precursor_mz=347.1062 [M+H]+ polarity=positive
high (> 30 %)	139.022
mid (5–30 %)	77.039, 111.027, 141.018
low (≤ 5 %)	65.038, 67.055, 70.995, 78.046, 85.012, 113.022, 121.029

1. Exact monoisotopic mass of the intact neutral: 346.0987
2. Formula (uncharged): C17H18N2O4S
3. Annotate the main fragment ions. 139.022 C7H7OS+, 111.027 C6H7S+, 78.046 C6H6+, 77.039 C6H5+
4. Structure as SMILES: Cc1cc(C(=O)Nc2ccc(C(=O)NCCC(=O)O)cc2)c(C)s1
5. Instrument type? Bruker timsTOF Pro 2
6. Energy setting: 60 eV
7. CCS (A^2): 192.9
